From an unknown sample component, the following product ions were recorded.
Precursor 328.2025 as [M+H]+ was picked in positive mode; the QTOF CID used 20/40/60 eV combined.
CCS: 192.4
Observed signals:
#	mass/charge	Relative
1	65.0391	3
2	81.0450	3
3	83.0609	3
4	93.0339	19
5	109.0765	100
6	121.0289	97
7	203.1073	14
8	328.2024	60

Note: [M+H]+ assumed; M = 328.2025 - 1.0073 = 327.1952 Da.
Accurate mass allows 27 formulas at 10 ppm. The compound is C19H25N3O2 (+1.7 ppm, 9 rings plus double bonds).
Subformula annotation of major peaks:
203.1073 C13H15O2+, loss of C6H11N3
121.0289 C7H5O2+, loss of C12H21N3
109.0765 C6H9N2+, loss of C13H17NO2
93.0339 C6H5O+, loss of C13H21N3O
Possible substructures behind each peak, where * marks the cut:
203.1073 *C(=O)c1ccc(OC2CCCCC2)cc1
121.0289 *Oc1ccc(C(*)=O)cc1
109.0765 *C(C)c1nccn1C
93.0339 *Oc1ccc(*)cc1
The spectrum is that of 4-(cyclohexyloxy)-N-[1-(1-methyl-1H-imidazol-2-yl)ethyl]benzamide, C19H25N3O2, SMILES CC(NC(=O)c1ccc(OC2CCCCC2)cc1)c1nccn1C.
